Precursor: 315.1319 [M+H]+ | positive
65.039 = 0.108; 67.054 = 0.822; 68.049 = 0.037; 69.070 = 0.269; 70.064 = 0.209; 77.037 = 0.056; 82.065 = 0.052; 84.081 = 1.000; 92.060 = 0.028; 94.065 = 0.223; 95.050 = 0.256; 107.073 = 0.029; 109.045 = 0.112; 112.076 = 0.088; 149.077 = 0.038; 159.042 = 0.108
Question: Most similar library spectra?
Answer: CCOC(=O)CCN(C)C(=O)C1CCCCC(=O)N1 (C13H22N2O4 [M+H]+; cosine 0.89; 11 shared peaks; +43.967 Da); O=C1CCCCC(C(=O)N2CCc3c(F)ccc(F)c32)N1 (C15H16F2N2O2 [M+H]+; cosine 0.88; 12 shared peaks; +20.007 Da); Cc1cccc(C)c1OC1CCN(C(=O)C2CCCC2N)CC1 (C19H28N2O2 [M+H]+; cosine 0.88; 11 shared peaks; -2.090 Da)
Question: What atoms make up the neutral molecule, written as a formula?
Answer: C15H17F3N2O2
Question: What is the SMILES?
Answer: Cc1c(NC(=O)C2CCCCC(=O)N2)cccc1C(F)(F)F
Question: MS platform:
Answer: Bruker timsTOF Pro 2
Question: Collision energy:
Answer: 60 eV
Question: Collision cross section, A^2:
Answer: 169.6
